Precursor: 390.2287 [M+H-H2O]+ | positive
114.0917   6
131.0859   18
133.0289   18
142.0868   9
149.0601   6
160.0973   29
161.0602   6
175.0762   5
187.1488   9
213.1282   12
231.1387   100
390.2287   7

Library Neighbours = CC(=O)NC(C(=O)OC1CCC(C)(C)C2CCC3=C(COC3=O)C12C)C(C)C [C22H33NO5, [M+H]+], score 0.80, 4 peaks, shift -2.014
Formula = C22H33NO6
Fragments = 231.1387 C15H19O2+, 213.1282 C15H17O+, 187.1488 C14H19+, 161.0602 C10H9O2+, 160.0973 C7H14NO3+, 142.0868 C7H12NO2+, 133.0289 C8H5O2+, 131.0859 C10H11+
Class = Naphthofurans
Np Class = Terpenoids > Sesquiterpenoids > Drimane sesquiterpenoids
Smiles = CC(=O)NC(C(=O)OC1CCC(C)(C)C2CC=C3C(=O)OCC3(O)C12C)C(C)C
Name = Berkedrimane B
Instrument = Orbitrap ID-X
Collision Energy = 15% (normalized)
